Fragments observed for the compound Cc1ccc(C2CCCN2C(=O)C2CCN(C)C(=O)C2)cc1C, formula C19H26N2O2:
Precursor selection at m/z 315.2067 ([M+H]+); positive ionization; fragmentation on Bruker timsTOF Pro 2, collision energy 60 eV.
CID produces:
84.0809 (135) C5H10N+
91.0545 (236) C7H7+
94.0653 (156) C6H8N+
105.0702 (243) C8H9+
112.0763 (164) C6H10NO+
115.0549 (155) C9H7+
119.0860 (340) C9H11+
128.0624 (192) C10H8+
129.0704 (999) C10H9+
131.0857 (213) C10H11+
143.0856 (137) C11H11+
144.0939 (503) C11H12+
CCS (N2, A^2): 179.3
